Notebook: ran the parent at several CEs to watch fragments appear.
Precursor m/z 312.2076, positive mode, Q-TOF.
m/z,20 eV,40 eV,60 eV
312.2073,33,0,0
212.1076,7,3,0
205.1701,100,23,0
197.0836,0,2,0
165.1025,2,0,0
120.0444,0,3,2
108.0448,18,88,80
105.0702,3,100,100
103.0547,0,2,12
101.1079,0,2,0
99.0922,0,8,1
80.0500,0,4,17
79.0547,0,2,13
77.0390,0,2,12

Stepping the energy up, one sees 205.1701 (C13H21N2+) lose its lead to 105.0702 (C8H9+).
adduct	[M+H]+
fragments	205.1701 C13H21N2+, 108.0448 C6H6NO+, 105.0702 C8H9+, 103.0547 C8H7+, 80.0500 C5H6N+, 79.0547 C6H7+, 77.0390 C6H5+
formula	C19H25N3O
smiles	Cc1ccccc1CN1CCCN(C(=O)c2c[nH]cc2C)CC1
